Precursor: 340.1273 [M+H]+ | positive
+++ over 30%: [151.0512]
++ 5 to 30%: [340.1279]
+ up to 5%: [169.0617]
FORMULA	C16H16F3N3O2
FRAGMENTS	151.0512 C7H7N2O2+
SMILES	CCN(C(=O)c1cc2n(n1)CCCO2)c1ccc(C(F)(F)F)cc1
INSTRUMENT	Bruker timsTOF Pro 2
COLLISION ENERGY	20 eV
CCS	173.7
